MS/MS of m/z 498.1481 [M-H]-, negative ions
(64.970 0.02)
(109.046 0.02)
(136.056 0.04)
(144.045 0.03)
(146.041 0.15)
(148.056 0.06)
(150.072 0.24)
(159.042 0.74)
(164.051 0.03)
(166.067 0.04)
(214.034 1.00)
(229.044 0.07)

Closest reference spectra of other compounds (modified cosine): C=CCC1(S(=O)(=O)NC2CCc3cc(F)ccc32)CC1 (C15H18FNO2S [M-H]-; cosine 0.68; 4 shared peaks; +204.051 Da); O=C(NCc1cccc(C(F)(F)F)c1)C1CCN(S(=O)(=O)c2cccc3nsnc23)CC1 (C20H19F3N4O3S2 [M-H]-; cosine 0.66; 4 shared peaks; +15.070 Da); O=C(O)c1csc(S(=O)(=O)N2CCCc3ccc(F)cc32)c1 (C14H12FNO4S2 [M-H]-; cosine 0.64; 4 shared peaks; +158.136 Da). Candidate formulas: C23H25F4N3O3S (+0.2 ppm), C26H27F2N3OS2 (-2.0 ppm), C22H30ClN3O6S (+2.0 ppm), C24H27ClN5O3P (+2.7 ppm), C15H30ClF3N5O6P (-4.1 ppm); 188 CHNOPSFCl formulas within 5 ppm. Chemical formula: C23H25F4N3O3S. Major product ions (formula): 214.034 C9H9FNO2S-; 159.042 C8H6F3-; 150.072 C9H9FN-; 148.056 C9H7FN-; 136.056 C8H7FN-. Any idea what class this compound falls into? Carboxylic acids and derivatives / Amino acids, peptides, and analogues. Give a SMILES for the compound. O=C(C(Cc1cccc(C(F)(F)F)c1)NS(=O)(=O)c1cc(F)c2c(c1)CCNC2)N1CCCC1. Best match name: PFI-2. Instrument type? Orbitrap ID-X. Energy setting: NCE 60.
